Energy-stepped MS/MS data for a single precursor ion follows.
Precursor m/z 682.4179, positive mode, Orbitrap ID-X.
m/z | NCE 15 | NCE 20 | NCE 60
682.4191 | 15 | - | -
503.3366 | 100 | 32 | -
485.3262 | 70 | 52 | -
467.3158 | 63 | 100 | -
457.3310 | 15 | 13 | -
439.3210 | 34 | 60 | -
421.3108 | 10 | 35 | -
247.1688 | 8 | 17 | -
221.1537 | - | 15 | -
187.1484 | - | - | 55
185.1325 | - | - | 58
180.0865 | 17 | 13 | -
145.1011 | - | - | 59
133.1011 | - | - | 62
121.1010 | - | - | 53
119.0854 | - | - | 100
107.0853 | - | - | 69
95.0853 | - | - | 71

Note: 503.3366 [C30H47O6+] is the top peak at low CE, replaced by 119.0854 [C9H11+] once the energy is high.
{"adduct": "[M+NH4]+", "fragments": "503.3366 C30H47O6+; 485.3262 C30H45O5+; 467.3158 C30H43O4+; 457.3310 C29H45O4+; 439.3210 C29H43O3+; 421.3108 C29H41O2+; 247.1688 C16H23O2+; 221.1537 C14H21O2+", "formula": "C36H56O11", "class": "Lipids and lipid-like molecules > Prenol lipids > Triterpenoids", "np_class": "Terpenoids; Triterpenoids", "name": "Ilexhainanoside D", "smiles": "CC1(C)CCC2(C(=O)OC3OC(CO)C(O)C(O)C3O)CCC3(C)C(=CCC4C5(C)CCC(O)C(C)(C(=O)O)C5CCC43C)C2C1O"}
